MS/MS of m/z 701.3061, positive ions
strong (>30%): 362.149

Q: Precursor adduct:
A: [2M+Na]+
Q: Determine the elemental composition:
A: C19H21N3O3
Q: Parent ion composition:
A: C38H42N6NaO6+
Q: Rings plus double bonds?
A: 11
Q: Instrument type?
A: Bruker timsTOF Pro 2
Q: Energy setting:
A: 60 eV
Q: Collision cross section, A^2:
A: 261.6
